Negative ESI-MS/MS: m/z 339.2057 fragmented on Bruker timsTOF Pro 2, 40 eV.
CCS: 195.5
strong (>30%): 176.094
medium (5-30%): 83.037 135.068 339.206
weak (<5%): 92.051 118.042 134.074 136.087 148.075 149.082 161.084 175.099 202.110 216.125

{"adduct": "[M-H]-", "formula": "C17H24N8", "smiles": "C(C)(C)c1nc2n(n1)CC(Nc1cc(CCC)nc3ncnn13)CC2"}
